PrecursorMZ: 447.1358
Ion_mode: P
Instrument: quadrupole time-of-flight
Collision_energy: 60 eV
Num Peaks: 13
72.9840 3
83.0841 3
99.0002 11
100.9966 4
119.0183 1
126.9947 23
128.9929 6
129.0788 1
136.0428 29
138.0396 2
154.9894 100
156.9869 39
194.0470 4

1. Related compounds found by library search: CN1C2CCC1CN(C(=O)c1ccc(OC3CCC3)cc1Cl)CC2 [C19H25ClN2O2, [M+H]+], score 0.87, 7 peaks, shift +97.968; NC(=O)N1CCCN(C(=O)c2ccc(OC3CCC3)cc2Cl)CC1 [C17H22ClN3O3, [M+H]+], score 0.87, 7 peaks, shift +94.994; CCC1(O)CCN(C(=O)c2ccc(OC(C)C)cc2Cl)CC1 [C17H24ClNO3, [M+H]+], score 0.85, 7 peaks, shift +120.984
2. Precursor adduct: [M+NH4]+
3. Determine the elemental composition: C19H24ClNO6S
4. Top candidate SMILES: O=C(OCC(=O)N(C1CCCCC1)C1CCS(=O)(=O)C1)c1cc(Cl)ccc1O
